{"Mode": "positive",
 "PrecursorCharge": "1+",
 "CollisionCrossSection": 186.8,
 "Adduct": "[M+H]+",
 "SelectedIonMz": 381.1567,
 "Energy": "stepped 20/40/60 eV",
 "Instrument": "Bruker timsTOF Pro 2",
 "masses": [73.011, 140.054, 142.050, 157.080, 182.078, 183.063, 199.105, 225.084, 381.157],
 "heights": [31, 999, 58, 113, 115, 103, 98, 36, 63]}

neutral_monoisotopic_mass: 380.1482
Identify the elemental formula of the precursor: C18H23F2N4OS+
Formula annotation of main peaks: 225.084 C11H11F2N2O+; 199.105 C10H13F2N2+; 182.078 C10H10F2N+
Label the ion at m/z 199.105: C10H13F2N2+
Loss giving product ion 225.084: C7H12N2S
Formula: C18H22F2N4OS
Double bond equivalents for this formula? 9
Please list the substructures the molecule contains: aniline nitrogen; urea; benzene ring; pyrrolidine; thiazole; aryl fluoride
Structure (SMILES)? Cc1csc(C(C)(C)NC(=O)NC2CCN(c3c(F)cccc3F)C2)n1
